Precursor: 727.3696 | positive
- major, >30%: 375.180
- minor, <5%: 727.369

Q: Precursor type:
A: [2M+Na]+
Q: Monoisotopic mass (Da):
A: 352.1899
Q: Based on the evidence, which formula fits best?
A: C20H24N4O2
Q: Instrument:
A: Bruker timsTOF Pro 2
Q: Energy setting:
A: 20/40/60 eV combined
Q: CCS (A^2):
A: 282.9
